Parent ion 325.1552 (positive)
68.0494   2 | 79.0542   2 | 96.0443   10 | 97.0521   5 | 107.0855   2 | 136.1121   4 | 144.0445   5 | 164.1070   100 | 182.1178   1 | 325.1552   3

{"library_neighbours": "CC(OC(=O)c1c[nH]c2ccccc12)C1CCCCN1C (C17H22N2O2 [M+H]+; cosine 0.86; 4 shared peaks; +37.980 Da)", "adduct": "[M+H]+", "formula": "C19H20N2O3", "fragments": "164.1070 C10H14NO+; 97.0521 C5H7NO+; 96.0443 C5H6NO+", "class": "Organoheterocyclic compounds > Indoles and derivatives > Indolecarboxylic acids and derivatives", "smiles": "O=C(OC1CC2CC3CC(C1)N2CC3=O)c1c[nH]c2ccccc12", "name": "dolasetron", "instrument": "Orbitrap ID-X", "collision_energy": "NCE 45%"}
